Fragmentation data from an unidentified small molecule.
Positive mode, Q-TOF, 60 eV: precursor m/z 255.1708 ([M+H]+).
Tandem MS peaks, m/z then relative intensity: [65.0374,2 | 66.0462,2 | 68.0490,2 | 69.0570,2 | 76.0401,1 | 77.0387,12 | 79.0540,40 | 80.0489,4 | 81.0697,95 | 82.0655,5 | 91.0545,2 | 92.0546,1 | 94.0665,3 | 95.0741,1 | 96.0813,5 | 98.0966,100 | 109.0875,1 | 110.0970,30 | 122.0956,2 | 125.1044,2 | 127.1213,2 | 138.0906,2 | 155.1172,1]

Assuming [M+H]+, subtracting the adduct gives 255.1708 - 1.0073 = 254.1635 Da for the neutral.
formula_candidates=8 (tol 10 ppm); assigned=C13H22N2O3; error=+1.9 ppm; rdbe=4
Main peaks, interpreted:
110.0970 C7H12N+, loss of C6H11NO3
98.0966 C6H12N+, loss of C7H11NO3
96.0813 C6H10N+, loss of C7H13NO3
94.0665 C6H8N+, loss of C7H15NO3
82.0655 C5H8N+, loss of C8H15NO3
81.0697 C6H9+, loss of C7H14N2O3
80.0489 C5H6N+, loss of C8H17NO3
79.0540 C6H7+, loss of C7H16N2O3
77.0387 C6H5+, loss of C7H18N2O3
Annotation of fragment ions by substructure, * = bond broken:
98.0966 *NC1CCCCC1*
96.0813 *NC1CCCCC1*
94.0665 *NC1CCCCC1*
81.0697 *C1CCCCC1*
With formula C13H22N2O3, the structure that explains the spectrum is CC(C)OCC(=O)N1CC(=O)NC2CCCCC21.
